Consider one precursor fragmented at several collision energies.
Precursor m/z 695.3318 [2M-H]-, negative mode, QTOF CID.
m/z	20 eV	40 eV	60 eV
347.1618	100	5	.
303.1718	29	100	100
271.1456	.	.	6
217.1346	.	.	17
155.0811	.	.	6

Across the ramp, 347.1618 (C18H23N2O5-) is the base peak at the low end and 303.1718 (C17H23N2O3-) at the high end.
For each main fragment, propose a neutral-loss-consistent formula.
347.1618 C18H23N2O5-; 303.1718 C17H23N2O3-; 217.1346 C13H17N2O-
So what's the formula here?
C18H24N2O5
Candidate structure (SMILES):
COC(C)(C(=O)O)C(=O)N1CCC(NC(=O)c2cccc(C)c2)CC1
